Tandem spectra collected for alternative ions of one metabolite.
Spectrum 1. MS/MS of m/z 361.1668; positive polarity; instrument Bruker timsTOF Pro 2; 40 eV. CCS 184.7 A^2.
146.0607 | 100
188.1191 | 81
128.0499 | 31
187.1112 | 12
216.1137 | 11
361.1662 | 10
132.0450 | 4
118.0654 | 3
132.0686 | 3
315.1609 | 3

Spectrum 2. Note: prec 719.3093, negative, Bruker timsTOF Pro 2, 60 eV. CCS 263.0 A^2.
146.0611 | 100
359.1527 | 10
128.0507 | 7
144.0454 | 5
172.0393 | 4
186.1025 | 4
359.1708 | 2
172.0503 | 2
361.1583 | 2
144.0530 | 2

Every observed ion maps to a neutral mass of 360.1595 from 361.1668 as [M+H]+; 360.1583 from 719.3093 as [2M-H]-.
- what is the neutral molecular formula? C21H20N4O2
- Which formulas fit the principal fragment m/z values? from the [2M-H]- precursor, 359.1527 C21H19N4O2-; 172.0393 C10H6NO2-; 146.0611 C9H8NO-; 144.0454 C9H6NO-; 128.0507 C9H6N-
- Enter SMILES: N(C(=O)C1CC(=O)Nc2ccccc21)c1cccc(-n2nc(C)cc2C)c1
